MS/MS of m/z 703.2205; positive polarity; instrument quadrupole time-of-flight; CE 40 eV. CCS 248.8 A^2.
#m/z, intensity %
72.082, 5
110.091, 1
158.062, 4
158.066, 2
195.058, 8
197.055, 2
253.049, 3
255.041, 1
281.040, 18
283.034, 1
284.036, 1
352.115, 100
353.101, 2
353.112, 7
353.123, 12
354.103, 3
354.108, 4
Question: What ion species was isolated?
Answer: [2M+H]+
Question: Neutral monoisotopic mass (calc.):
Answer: 351.1075
Question: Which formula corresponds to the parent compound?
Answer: C16H21N3O2S2
Question: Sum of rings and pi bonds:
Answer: 8
Question: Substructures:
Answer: amide; thioether; pyrrolidine; thiophene; pyrimidine
Question: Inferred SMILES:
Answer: c1(C)sc2nc(CSC(C)C(=O)N3CCCC3)[nH]c(=O)c2c1C
